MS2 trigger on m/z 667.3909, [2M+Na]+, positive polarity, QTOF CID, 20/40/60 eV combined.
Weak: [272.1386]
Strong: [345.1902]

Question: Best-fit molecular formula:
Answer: C16H26N4O3
Question: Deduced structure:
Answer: CNC(=O)CC1(O)CCCN(C(=O)Cc2c(C)nn(C)c2C)C1
